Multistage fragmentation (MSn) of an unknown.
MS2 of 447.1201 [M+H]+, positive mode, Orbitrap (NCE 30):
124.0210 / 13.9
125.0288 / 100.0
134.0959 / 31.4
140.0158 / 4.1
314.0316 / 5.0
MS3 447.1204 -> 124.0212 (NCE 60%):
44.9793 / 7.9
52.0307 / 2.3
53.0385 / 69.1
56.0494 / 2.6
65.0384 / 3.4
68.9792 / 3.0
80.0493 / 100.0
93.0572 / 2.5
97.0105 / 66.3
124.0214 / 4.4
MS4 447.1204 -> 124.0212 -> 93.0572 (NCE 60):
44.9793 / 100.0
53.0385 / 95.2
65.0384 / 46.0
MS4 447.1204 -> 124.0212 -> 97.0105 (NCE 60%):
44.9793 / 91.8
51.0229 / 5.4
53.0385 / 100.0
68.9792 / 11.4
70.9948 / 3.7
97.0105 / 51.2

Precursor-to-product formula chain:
C22H24FN2O3S2+ -(C16H18FNO3S)-> C6H6NS+ -(CHN)-> C5H5S+
Q: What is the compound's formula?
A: C22H23FN2O3S2
Q: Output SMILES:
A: COc1ccc(F)cc1S(=O)(=O)NCC(c1cccs1)N1CCc2ccccc2C1
